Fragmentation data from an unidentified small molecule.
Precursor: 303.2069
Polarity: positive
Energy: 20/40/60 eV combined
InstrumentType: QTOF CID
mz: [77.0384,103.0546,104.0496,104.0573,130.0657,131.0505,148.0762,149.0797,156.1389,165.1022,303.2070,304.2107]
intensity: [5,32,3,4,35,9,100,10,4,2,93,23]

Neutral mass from [M+H]+: 303.2069 - 1.0073 = 302.1996 Da.
Within 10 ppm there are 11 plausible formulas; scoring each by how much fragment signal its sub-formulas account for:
C18H26N2O2 +0.6 ppm, 86%
C13H27ClN6 +3.5 ppm, 50%
C14H22N8 +9.5 ppm, 80%
m/z 131.0505: C9H7O+ (C18H26N2O2); unassigned (C14H22N8).
Fragment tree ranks C18H26N2O2 first (+0.6 ppm, RDBE 7).
Annotated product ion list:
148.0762 C9H10NO+, loss of C9H17NO
131.0505 C9H7O+, loss of C9H20N2O
130.0657 C9H8N+, loss of C9H19NO2
103.0546 C8H7+, loss of C10H20N2O2
77.0384 C6H5+, loss of C12H22N2O2
Proposed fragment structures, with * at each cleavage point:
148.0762 *C1CCCc2[nH]c(=O)ccc21
Output: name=2-(2-methylcyclohexyl)-N-(2-oxo-1,2,5,6,7,8-hexahydroquinolin-5-yl)acetamide; formula=C18H26N2O2; smiles=C1(CC(=O)NC2CCCc3[nH]c(=O)ccc32)CCCCC1C
